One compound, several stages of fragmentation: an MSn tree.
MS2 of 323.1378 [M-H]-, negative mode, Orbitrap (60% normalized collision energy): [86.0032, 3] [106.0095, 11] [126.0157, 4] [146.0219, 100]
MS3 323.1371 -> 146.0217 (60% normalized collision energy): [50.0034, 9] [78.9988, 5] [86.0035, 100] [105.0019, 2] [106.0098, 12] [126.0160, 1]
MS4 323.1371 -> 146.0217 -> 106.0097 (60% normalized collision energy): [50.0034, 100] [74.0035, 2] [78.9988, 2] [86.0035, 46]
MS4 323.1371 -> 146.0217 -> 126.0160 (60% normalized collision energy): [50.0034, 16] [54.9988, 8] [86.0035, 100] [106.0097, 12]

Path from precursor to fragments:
C17H18F3N2O- -(C11H15NO)-> C6H3F3N- -(F2H2)-> C6HFN-
C17H18F3N2O- -(C11H15NO)-> C6H3F3N- -(FH)-> C6H2F2N-
formula	C17H19F3N2O
smiles	C12CC3CC(C1)CC(NC(=O)Nc1ccc(F)c(F)c1F)(C2)C3
